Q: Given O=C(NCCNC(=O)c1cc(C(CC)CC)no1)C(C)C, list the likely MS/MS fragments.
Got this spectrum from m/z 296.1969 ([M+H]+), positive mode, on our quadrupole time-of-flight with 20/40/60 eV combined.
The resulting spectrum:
296.1972	212	C15H26N3O3+
226.1554	806	C11H20N3O2+
209.1291	999	C11H17N2O2+
208.1450	494	C11H18N3O+
139.0507	386	C6H7N2O2+
138.0917	40	C8H12NO+
138.0665	128	C6H8N3O+
114.0917	246	C6H12NO+
113.1078	30	C6H13N2+
111.0554	28	C5H7N2O+
72.0444	89	C3H6NO+
68.0130	42	C3H2NO+
Ion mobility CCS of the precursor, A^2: 181.7
